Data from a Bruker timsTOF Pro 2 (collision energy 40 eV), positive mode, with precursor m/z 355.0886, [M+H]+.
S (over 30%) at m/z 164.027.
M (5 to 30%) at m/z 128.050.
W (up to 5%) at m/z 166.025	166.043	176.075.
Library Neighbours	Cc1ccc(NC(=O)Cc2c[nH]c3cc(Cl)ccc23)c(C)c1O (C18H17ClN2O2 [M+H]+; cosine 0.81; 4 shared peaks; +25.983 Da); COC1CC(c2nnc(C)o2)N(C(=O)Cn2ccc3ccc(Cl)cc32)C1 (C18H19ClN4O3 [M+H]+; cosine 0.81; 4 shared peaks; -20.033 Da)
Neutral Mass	354.0805
Candidate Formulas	C11H14ClF3N6O2 (-1.6 ppm), C16H19ClN2O3S (+2.4 ppm), C18H17ClF2O3 (-5.9 ppm); 128 CHNOPSFCl formulas within 10 ppm
Formula	C16H19ClN2O3S
Fragments	164.027 C9H7ClN+; 128.050 C9H6N+
Name	2-(6-chloro-1H-indol-1-yl)-1-[3-(methanesulfonylmethyl)pyrrolidin-1-yl]ethan-1-one
Smiles	CS(=O)(=O)CC1CCN(C(=O)Cn2ccc3ccc(Cl)cc32)C1
